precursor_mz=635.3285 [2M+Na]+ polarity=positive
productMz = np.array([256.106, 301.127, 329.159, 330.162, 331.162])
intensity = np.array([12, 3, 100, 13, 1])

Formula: C15H22N4O3
Rdbe: 7
Smiles: CCNC(=O)C1(NC(=O)c2cnc(OCC)cn2)CCCC1
Instrument: Bruker timsTOF Pro 2
Collision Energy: 60 eV
Ccs: 264.3
